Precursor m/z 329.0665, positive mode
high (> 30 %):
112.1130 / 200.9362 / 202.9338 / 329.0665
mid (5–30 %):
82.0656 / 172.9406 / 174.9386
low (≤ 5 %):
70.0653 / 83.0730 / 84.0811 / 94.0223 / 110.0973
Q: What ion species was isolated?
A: [M+H]+
Q: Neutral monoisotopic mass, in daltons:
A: 328.0587
Q: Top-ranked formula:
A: C14H18BrFN2O
Q: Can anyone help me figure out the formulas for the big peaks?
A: 200.9362 C7H3BrFO+; 172.9406 C6H3BrF+; 112.1130 C7H14N+; 110.0973 C7H12N+; 82.0656 C5H8N+
Q: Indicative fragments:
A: 84.0811 = tetrahydropyridinium (piperidine type)
Q: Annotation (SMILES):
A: CN1CCC(CNC(=O)c2cc(F)ccc2Br)CC1
Q: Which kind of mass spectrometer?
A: Bruker timsTOF Pro 2
Q: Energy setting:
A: stepped 20/40/60 eV
Q: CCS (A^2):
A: 163.2
